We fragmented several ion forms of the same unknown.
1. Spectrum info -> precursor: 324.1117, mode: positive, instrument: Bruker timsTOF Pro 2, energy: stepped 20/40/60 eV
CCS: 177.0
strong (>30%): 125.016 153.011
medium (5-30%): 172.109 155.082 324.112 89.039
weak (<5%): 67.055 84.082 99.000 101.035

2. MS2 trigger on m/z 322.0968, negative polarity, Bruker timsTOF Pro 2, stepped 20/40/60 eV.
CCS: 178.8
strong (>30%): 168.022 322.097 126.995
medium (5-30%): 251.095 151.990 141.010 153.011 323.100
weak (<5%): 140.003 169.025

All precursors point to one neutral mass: 323.1044 from 324.1117 as [M+H]+, 323.1041 from 322.0968 as [M-H]-.
{"formula": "C15H18ClN3O3", "fragments": "from the [M-H]- precursor, 251.095 C13H16ClN2O-; 168.022 C8H7ClNO-; 153.011 C8H6ClO-; 151.990 C7H3ClNO-; 126.995 C6H4ClO-", "smiles": "NC1CC(CNC(=O)C(=O)NC2COc3ccc(Cl)cc32)C1"}
